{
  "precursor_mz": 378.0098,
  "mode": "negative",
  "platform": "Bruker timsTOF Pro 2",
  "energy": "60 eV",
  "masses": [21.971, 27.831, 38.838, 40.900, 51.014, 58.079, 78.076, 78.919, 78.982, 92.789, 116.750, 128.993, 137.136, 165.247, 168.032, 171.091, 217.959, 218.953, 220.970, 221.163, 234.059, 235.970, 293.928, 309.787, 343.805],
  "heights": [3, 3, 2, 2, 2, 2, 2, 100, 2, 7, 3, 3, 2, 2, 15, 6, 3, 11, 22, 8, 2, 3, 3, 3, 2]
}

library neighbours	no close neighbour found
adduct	[M-H]-
neutral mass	379.0168
formula	C15H14BrN3O4
smiles	c1cc(Br)ccc1-n1cnc(C(=O)N2CCOC(C(=O)O)C2)c1
